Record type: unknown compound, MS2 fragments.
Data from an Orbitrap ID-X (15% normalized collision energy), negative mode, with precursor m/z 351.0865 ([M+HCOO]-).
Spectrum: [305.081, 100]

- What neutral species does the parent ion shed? CH2O2 (formic acid from the adduct) to 305.081
- What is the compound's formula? C14H15ClN4O2
- Total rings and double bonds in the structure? 9
- List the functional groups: amide, benzene ring, aryl chloride
- Which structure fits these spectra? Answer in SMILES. O=C(NCc1n[nH]c(=O)[nH]1)C1(c2cccc(Cl)c2)CCC1
